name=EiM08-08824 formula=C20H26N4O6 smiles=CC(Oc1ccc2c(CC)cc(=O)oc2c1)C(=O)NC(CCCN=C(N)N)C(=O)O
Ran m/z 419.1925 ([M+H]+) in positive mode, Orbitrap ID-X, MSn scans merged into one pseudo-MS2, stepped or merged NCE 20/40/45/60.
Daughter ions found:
mz,Relative intensity [%],Annotation
70.0650,20,C4H8N+
107.0491,26,
117.0698,22,C9H9+
126.0912,22,C7H12NO+
171.0890,23,C8H13NO3+
191.0702,100,C11H11O3+
217.0858,15,C13H13O3+
262.1070,37,C14H16NO4+
